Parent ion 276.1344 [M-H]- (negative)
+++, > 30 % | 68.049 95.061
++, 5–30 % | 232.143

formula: C14H19N3O3
smiles: Cc1cnn(C)c1C(=O)N1CCC2(C(=O)O)CCCC12
instrument: Bruker timsTOF Pro 2
collision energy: 40 eV
ccs: 189.6
